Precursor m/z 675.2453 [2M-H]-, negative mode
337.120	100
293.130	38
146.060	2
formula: C19H18N2O4
rdbe: 12
smiles: CC(=O)NCc1ccc(C(=O)N2CCc3cc(C(=O)O)ccc32)cc1
instrument: Bruker timsTOF Pro 2
collision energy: 40 eV
ccs: 248.4
